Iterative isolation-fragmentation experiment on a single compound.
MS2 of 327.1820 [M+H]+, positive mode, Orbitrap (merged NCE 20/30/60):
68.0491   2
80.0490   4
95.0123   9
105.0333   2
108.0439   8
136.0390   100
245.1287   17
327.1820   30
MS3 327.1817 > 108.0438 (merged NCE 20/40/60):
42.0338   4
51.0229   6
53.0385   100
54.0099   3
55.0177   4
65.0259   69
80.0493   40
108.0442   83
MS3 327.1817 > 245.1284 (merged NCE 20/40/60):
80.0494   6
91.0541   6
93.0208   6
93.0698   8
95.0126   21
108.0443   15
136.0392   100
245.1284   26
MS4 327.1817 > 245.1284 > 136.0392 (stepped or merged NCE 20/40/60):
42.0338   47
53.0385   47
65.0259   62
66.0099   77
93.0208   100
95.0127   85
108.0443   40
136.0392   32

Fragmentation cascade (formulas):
C18H23N4O2+ -(C12H17N3O)-> C6H6NO+
C18H23N4O2+ -(C4H6N2)-> C14H17N2O2+ -(C7H11N)-> C7H6NO2+
{"formula": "C18H22N4O2", "smiles": "COc1ncccc1C(=O)N1C2CCC1CC(n1cc(C)cn1)C2"}
